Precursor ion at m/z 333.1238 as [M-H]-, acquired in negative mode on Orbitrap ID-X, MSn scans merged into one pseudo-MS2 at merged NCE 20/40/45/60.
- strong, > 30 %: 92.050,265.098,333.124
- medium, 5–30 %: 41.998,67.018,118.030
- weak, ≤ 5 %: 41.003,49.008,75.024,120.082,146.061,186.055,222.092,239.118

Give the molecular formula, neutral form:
C20H18N2O3
Precursor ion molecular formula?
C20H17N2O3-
Which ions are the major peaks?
265.098 C16H13N2O2-, 118.030 C7H4NO-, 92.050 C6H6N-, 75.024 C6H3-, 67.018 C4H3O-, 41.998 CNO-
Which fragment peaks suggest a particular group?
41.998 = cyanate
Tentative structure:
c1(NC(=O)c2ccc(NC(=O)c3ccco3)cc2)cc(C)cc(C)c1
